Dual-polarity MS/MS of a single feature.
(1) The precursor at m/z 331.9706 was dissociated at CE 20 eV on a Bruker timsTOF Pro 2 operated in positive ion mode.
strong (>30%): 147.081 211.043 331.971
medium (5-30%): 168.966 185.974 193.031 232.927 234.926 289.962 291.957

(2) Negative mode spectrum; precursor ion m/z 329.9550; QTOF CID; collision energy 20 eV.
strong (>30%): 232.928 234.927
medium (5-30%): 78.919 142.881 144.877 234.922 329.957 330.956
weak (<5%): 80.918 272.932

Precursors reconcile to 330.9633 from 331.9706 as [M+H]+, 330.9623 from 329.9550 as [M-H]-.
From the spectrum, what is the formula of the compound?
C10H10BrN3O3S
Annotate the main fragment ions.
from the [M-H]- precursor, 232.928 C7H6BrO2S-; 78.919 Br-
Canonical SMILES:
Cc1nc(NS(=O)(=O)c2ccc(C)c(Br)c2)no1
Compound:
3-bromo-4-methyl-N-(5-methyl-1,2,4-oxadiazol-3-yl)benzene-1-sulfonamide
